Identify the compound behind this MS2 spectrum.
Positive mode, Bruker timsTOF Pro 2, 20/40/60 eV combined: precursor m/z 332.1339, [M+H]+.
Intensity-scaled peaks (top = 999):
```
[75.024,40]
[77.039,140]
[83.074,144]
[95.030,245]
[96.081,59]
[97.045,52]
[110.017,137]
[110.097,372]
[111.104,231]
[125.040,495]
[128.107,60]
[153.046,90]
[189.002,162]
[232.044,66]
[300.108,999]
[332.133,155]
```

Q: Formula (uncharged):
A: C15H22FNO4S
Q: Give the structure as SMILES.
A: COCC1CCCCN(S(=O)(=O)c2ccc(F)c(OC)c2)C1
Q: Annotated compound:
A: 1-(4-fluoro-3-methoxybenzenesulfonyl)-3-(methoxymethyl)azepane
